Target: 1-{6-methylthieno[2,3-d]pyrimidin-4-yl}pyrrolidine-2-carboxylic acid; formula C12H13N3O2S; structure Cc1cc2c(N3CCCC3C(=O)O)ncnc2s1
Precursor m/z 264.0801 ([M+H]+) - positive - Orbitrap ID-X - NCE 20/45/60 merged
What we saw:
264.0799|1.00 (C12H14N3O2S+), 220.0903|0.31 (C11H14N3S+), 218.0747|0.07 (C11H12N3S+), 191.0510|0.05 (C9H9N3S+), 190.0431|0.08 (C9H8N3S+), 178.0432|0.17 (C8H8N3S+), 166.0433|0.04 (C7H8N3S+), 165.0480|0.02, 164.0401|0.10, 151.0322|0.08 (C7H7N2S+), 150.0245|0.05 (C7H6N2S+), 149.0166|0.04 (C7H5N2S+), 124.0214|0.04, 70.0650|0.03 (C4H8N+)
